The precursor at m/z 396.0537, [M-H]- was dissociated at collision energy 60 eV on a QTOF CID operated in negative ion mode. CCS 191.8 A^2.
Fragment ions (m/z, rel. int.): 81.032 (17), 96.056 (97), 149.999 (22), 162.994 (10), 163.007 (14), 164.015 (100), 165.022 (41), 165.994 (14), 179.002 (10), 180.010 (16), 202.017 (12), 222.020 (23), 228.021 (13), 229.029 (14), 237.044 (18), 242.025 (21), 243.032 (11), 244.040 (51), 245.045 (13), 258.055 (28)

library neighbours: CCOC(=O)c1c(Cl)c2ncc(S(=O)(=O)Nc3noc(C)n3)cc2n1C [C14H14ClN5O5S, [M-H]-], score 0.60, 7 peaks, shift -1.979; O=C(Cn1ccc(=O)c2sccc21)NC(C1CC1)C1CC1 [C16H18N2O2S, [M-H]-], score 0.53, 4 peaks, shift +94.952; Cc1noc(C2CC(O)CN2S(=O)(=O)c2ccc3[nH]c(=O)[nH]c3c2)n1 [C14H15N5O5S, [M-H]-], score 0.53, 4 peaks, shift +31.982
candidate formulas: C15H16ClN5O4S (-0.4 ppm), C10H11ClF3N9O3 (-4.0 ppm), C16H16F5NOS2 (+4.1 ppm), C11H20N5O5PS2 (-8.5 ppm); 195 CHNOPSFCl formulas within 10 ppm
formula: C15H16ClN5O4S
smiles: CCOC(=O)c1c(Cl)c2ncc(S(=O)(=O)Nc3ccnn3C)cc2n1C
name: ethyl 3-chloro-1-methyl-6-[(1-methyl-1H-pyrazol-5-yl)sulfamoyl]-1H-pyrrolo[3,2-b]pyridine-2-carboxylate
